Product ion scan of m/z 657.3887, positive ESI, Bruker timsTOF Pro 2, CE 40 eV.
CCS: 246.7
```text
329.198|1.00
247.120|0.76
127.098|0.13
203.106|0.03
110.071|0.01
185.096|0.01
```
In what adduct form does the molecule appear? [2M+H]+. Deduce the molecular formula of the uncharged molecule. C18H24N4O2. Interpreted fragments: 329.198 C18H25N4O2+; 247.120 C12H15N4O2+; 127.098 C5H11N4+. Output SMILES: Cc1nnc(CNC(=O)c2ccccc2OC2CCCCC2)n1C. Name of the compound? 2-(cyclohexyloxy)-N-[(4,5-dimethyl-4H-1,2,4-triazol-3-yl)methyl]benzamide.
